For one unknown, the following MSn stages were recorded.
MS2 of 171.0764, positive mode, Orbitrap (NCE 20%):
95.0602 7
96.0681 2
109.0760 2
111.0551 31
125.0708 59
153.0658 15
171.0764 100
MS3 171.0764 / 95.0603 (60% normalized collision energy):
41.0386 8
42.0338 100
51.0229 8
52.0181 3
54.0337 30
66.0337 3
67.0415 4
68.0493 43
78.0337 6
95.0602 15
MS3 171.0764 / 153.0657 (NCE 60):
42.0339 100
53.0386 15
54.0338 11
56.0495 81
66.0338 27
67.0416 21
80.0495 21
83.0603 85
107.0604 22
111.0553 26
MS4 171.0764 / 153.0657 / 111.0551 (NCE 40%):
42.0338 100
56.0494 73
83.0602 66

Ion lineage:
C7H11N2O3+, minus C2H4O3 gives C5H7N2+
C7H11N2O3+, minus H2O gives C7H9N2O2+, minus C2H2O gives C5H7N2O+
ADDUCT: [M+H]+
FORMULA: C7H10N2O3
SMILES: Cn1cc(CC(O)C(=O)O)cn1
